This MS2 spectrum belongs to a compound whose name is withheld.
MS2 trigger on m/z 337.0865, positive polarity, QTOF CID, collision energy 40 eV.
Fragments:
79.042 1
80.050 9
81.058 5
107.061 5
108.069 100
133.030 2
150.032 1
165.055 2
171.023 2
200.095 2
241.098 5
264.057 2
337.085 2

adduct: [M+H]+
neutral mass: 336.0780
precursor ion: C15H17N2O5S+
fragments: 108.069 C6H8N2+, 107.061 C6H7N2+, 80.050 C5H6N+
formula: C15H16N2O5S
rdbe: 9
groups: ester, methoxy, aniline nitrogen, sulfonamide, benzene ring, pyridine
smiles: COC(=O)c1ccc(S(=O)(=O)Nc2ccncc2C)cc1OC
